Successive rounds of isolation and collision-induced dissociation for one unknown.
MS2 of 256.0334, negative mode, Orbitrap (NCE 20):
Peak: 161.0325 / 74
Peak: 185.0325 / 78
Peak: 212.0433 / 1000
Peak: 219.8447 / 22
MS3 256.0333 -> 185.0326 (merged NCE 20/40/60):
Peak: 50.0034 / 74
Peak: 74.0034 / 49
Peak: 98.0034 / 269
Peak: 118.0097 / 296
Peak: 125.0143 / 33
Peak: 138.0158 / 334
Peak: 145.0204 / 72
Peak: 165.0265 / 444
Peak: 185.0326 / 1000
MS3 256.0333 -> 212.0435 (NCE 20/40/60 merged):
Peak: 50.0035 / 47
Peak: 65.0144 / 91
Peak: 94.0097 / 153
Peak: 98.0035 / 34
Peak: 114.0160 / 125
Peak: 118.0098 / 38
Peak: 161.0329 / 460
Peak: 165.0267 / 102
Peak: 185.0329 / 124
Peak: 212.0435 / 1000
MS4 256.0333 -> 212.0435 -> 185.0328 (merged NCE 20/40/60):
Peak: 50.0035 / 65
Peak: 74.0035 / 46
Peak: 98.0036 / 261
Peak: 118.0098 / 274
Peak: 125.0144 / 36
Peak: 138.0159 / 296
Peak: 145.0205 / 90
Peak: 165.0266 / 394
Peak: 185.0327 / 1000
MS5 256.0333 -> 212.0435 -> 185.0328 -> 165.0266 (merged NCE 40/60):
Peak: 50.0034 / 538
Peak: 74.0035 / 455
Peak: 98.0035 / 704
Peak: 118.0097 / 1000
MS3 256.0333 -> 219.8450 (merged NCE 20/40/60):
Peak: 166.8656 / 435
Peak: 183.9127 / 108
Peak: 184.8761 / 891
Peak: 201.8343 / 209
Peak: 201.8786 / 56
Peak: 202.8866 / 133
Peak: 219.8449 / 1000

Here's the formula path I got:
C10H5F3N3O2- -(CO2)-> C9H5F3N3- -(CHN)-> C8H4F3N2- -(FH)-> C8H3F2N2-
How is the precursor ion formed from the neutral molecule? [M-H]-
State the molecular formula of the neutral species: C10H6F3N3O2
2D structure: O=C(O)c1ccn(-c2ccc(C(F)(F)F)cn2)n1
